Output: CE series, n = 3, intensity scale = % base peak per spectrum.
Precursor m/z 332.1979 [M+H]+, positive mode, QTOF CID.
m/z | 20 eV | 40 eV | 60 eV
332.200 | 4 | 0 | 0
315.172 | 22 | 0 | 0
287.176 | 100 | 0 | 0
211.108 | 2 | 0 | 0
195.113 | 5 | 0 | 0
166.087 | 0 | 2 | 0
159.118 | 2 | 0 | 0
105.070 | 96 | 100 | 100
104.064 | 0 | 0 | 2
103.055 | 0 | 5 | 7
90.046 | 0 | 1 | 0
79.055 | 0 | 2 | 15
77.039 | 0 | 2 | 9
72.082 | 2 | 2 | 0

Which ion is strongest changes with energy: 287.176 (C17H23N2O2+) at the low end, 105.070 (C8H9+) at the high end.
Peak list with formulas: 315.172 C18H23N2O3+; 287.176 C17H23N2O2+; 105.070 C8H9+; 79.055 C6H7+
Give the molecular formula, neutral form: C18H25N3O3
Structure, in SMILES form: Cc1ccc(CN2CC(C(=O)NC(C(N)=O)C(C)C)CC2=O)cc1
